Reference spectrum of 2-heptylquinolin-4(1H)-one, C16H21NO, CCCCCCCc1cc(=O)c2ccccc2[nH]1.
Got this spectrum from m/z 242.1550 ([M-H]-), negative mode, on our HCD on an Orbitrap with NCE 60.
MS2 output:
# +++ over 30%
157.053 [C10H7NO-],242.154 [C16H20NO-]
# ++ 5 to 30%
143.037 [C9H5NO-],158.060 [C10H8NO-],170.060 [C11H8NO-]
# + up to 5%
144.045 [C9H6NO-]
